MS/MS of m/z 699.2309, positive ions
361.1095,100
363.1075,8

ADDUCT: [2M+Na]+
FORMULA: C18H18N4OS
FRAGMENTS: 361.1095 C18H18N4NaOS+
INSTRUMENT: Bruker timsTOF Pro 2
COLLISION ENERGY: 40 eV
CCS: 262.8
